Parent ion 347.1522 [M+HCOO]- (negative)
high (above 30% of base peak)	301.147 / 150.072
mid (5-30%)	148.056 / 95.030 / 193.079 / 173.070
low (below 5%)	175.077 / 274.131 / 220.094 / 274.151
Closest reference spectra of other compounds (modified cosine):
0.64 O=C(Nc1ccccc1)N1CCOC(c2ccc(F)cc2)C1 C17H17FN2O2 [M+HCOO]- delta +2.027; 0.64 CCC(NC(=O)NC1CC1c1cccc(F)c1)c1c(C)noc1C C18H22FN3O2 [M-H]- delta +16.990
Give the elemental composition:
C16H19FN4O
Write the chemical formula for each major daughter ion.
301.147 C16H18FN4O-; 193.079 C10H10FN2O-; 150.072 C9H9FN-; 148.056 C9H7FN-; 95.030 C6H4F-
Can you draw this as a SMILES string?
Cn1nccc1CCNC(=O)NC1CC1c1cccc(F)c1
Instrument:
Bruker timsTOF Pro 2
Collision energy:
stepped 20/40/60 eV
CCS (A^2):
189.1
